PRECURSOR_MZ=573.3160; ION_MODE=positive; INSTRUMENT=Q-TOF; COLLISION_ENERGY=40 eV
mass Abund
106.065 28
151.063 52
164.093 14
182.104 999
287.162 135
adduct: [2M+H]+
formula: C14H18N6O
rdbe: 9
groups: amide, pyridine
smiles: c1(C(=O)N(C)C(C)c2cccnc2)nc2n(n1)CCCN2
